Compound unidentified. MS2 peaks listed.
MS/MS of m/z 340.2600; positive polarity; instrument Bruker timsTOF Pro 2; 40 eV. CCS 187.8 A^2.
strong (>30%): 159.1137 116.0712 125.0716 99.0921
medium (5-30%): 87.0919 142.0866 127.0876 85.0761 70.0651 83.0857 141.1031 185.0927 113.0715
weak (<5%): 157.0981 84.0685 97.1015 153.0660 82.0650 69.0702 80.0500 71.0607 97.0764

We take [M+H]+, so the intact neutral weighs 340.2600 - 1.0073 = 339.2527 Da.
The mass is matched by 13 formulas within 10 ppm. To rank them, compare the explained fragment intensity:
C18H33N3O3 +1.6 ppm, 100%
C12H34N7O2P +4.6 ppm, 72%
C11H30FN9O2 +6.1 ppm, 70%
C14H29N9O +9.5 ppm, 52%
Formula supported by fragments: C18H33N3O3, +1.6 ppm, RDBE 4.
Formulas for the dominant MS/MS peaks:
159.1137 C7H15N2O2+, loss of C11H19NO
142.0866 C7H12NO2+, loss of C11H22N2O
127.0876 C6H11N2O+, loss of C12H23NO2
125.0716 C6H9N2O+, loss of C12H25NO2
116.0712 C5H10NO2+, loss of C13H24N2O
99.0921 C5H11N2+, loss of C13H23NO3
87.0919 C4H11N2+, loss of C14H23NO3
All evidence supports C18H33N3O3 with the connectivity C1(NC(=O)N2CCN(C(=O)COC)CC2)CCC(CC)(CC)CC1.
